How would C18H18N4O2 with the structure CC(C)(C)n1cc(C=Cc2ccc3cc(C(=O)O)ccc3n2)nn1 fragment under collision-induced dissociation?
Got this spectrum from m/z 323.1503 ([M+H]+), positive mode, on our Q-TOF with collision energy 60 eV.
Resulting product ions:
(101.040 | 6);
(128.050 | 8);
(140.062 | 4);
(165.058 | 3);
(166.066 | 20);
(167.073 | 100);
(172.041 | 9);
(187.064 | 3);
(193.076 | 8);
(211.064 | 9);
(212.072 | 5)
